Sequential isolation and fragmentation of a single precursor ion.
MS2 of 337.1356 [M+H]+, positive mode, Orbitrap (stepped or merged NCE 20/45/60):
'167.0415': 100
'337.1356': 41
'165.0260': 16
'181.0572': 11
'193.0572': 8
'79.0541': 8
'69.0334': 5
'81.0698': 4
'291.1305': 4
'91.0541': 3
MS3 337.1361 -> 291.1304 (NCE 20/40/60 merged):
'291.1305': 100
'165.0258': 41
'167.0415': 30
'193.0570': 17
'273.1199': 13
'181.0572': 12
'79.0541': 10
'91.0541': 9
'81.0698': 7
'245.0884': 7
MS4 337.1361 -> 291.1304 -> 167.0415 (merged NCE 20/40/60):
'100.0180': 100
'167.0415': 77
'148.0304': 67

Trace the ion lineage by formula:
C17H19F2N2O3+ -(CH2O2)-> C16H17F2N2O+ -(C8H12O)-> C8H5F2N2+
What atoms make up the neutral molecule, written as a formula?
C17H18F2N2O3
Propose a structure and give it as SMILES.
N#Cc1cc(F)c(N2CCC(C3CCC(C(=O)O)O3)CC2)c(F)c1
